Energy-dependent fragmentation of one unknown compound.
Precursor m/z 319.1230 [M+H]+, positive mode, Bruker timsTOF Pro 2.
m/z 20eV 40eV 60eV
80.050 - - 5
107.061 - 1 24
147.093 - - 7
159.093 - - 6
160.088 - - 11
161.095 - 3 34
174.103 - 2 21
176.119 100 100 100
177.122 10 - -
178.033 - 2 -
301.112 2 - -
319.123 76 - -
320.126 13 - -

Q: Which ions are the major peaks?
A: 176.119 C10H14N3+; 174.103 C10H12N3+; 160.088 C9H10N3+; 107.061 C6H7N2+
Q: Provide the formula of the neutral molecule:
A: C15H18N4O2S
Q: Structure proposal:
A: Cc1cnc(N2CCCC2c2nc(C(=O)O)c(C)s2)nc1C
Q: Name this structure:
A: 2-[1-(4,5-dimethylpyrimidin-2-yl)pyrrolidin-2-yl]-5-methyl-1,3-thiazole-4-carboxylic acid
